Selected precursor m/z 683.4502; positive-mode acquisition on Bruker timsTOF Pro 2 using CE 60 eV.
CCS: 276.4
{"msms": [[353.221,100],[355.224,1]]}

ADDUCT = [2M+Na]+
FORMULA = C20H30N2O2
